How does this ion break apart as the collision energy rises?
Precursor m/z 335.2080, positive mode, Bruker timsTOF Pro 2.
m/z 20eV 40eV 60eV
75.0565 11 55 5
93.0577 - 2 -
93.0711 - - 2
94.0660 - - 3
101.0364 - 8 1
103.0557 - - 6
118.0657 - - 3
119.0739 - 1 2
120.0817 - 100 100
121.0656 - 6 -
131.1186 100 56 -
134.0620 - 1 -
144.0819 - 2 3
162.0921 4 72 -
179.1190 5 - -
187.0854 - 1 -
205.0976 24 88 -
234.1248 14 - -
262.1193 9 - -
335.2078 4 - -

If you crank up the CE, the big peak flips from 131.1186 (C6H15N2O+) to 120.0817 (C8H10N+).
Precursor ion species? [M+H]+
So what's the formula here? C17H26N4O3
Annotation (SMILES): CC(=O)Nc1ccc(CCNC(=O)NCC(=O)NC(C)(C)C)cc1
